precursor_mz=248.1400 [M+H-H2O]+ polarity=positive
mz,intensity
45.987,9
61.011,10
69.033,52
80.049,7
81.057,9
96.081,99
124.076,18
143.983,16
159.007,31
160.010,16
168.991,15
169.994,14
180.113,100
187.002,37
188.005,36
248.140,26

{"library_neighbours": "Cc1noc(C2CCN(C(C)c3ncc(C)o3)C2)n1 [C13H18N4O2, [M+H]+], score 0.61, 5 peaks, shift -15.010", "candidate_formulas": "C10H20FN3O4 (-1.9 ppm), C13H19N3O3 (+2.4 ppm), C11H21F2N3S (+3.3 ppm), C11H24NO4P (-3.8 ppm), C12H24ClNO3 (-4.5 ppm)", "formula": "C13H19N3O3", "fragments": "180.113 C9H14N3O+; 124.076 C7H10NO+; 96.081 C6H10N+; 81.057 C5H7N+; 80.049 C5H6N+; 69.033 C4H5O+", "rdbe": "6", "smiles": "Cc1noc(CC2(O)CCCN(C(=O)C3CC3)C2)n1", "instrument": "Orbitrap ID-X, MSn scans merged into one pseudo-MS2", "collision_energy": "NCE 20/30/40/60 merged"}
